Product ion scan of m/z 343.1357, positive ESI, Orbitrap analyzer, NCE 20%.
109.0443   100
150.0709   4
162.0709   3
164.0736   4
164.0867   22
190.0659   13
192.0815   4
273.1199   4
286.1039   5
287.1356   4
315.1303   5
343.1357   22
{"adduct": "[M+H]+", "neutral_mass": "342.1292", "candidate_formulas": "C12H18N6O6 (-1.0 ppm), C18H16F2N4O (-2.3 ppm), C12H24ClFN4O2S (-2.4 ppm), C12H21ClF2N4O3 (+4.1 ppm); 35 CHNOPSFCl formulas within 5 ppm", "formula": "C18H16F2N4O", "precursor_ion": "C18H17F2N4O+", "fragments": "109.0443 C7H6F+", "diagnostic_ions": "109.0443 = fluorobenzyl", "smiles": "Cc1ccc(F)cc1-n1nnc(C(=O)NCc2ccccc2F)c1C"}
